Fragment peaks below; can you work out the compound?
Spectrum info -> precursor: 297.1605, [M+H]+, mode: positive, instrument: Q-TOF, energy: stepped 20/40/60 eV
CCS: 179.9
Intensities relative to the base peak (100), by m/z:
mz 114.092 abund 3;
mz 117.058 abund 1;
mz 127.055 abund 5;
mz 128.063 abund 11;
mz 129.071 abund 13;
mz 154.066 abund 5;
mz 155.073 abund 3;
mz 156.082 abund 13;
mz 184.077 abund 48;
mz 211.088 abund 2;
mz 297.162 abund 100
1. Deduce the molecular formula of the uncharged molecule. C18H20N2O2
2. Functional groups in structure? amide, alcohol, benzene ring, pyridine, piperidine
3. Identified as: 4-methyl-1-(5-phenylpyridine-3-carbonyl)piperidin-4-ol
4. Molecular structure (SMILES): CC1(O)CCN(C(=O)c2cncc(-c3ccccc3)c2)CC1
